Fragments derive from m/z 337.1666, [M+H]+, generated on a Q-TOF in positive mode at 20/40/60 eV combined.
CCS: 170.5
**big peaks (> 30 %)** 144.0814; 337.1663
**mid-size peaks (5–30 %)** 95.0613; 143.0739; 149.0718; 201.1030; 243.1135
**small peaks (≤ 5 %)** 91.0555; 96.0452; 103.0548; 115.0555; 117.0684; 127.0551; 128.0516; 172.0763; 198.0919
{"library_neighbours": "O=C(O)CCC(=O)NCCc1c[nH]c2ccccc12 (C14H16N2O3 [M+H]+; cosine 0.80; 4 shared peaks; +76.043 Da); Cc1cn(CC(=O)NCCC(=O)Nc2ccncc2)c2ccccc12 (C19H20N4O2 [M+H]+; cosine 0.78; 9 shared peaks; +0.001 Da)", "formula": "C19H20N4O2", "fragments": "243.1135 C14H15N2O2+, 201.1030 C12H13N2O+, 149.0718 C8H9N2O+, 144.0814 C10H10N+, 95.0613 C5H7N2+", "name": "3-[2-(3-methyl-1H-indol-1-yl)acetamido]-N-(pyridin-3-yl)propanamide", "smiles": "C(CC(=O)Nc1cccnc1)NC(=O)Cn1cc(C)c2ccccc21"}
